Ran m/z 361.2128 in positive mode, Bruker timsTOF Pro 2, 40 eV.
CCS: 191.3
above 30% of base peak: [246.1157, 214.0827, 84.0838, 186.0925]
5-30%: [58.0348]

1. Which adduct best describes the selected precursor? [M+H]+
2. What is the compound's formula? C20H28N2O4
3. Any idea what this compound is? methyl 1-{4-[(2,6-dimethylmorpholin-4-yl)methyl]benzoyl}pyrrolidine-2-carboxylate
4. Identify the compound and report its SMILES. COC(=O)C1CCCN1C(=O)c1ccc(CN2CC(C)OC(C)C2)cc1
